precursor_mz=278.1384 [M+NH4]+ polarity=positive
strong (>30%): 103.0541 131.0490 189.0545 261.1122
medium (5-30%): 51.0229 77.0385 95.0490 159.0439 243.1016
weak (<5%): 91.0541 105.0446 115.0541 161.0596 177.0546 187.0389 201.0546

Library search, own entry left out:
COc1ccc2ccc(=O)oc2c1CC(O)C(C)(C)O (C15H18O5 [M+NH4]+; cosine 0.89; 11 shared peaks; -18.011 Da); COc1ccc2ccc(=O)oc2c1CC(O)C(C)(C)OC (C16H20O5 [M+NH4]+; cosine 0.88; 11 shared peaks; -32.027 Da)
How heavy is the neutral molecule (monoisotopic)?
260.1049
Candidate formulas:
C15H16O4 (-1.1 ppm), C6H18FN4O4P (-1.5 ppm), C10H17ClN4O2 (+2.2 ppm), C7H18ClFN4O3 (-2.2 ppm), C8H16N6O2S (-3.7 ppm); 11 CHNOPSFCl formulas within 5 ppm
Which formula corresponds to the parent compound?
C15H16O4
MS2 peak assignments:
261.1122 C15H17O4+, 243.1016 C15H15O3+, 189.0545 C11H9O3+, 131.0490 C9H7O+, 103.0541 C8H7+
What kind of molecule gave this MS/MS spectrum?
Phenylpropanoids and polyketides / Coumarins and derivatives
Natural-product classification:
Shikimates and Phenylpropanoids > Coumarins
Give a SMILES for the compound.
COc1ccc2ccc(=O)oc2c1CC(=O)C(C)C
Name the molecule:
Isomeranzin
What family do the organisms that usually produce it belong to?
Rutaceae
Instrument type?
Orbitrap ID-X, MSn scans merged into one pseudo-MS2
CE:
merged NCE 15/20/40/60
